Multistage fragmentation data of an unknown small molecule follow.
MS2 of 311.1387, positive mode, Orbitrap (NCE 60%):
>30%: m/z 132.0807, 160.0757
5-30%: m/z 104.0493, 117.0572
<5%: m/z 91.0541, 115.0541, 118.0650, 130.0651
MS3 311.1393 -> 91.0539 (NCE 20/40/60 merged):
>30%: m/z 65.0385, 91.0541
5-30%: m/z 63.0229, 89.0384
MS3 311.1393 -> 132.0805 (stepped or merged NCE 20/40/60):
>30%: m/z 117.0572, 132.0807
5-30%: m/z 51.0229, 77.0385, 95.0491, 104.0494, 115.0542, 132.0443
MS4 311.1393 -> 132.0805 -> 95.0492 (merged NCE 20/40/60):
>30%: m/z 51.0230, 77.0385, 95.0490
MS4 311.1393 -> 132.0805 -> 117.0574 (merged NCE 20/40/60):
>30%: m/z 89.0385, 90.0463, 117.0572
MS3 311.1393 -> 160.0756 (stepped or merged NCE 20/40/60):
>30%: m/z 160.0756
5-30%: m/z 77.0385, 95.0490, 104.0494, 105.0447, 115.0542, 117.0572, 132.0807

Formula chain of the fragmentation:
C18H19N2O3+ -(C11H12N2O3)-> C7H7+
C18H19N2O3+ -(C9H9NO3)-> C9H10N+ -(CH3)-> C8H7N+
C18H19N2O3+ -(C8H9NO2)-> C10H10NO+
{"adduct": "[M+H]+", "formula": "C18H18N2O3", "smiles": "O=C(COc1ccccc1)NC1CC(=O)N(c2ccccc2)C1"}
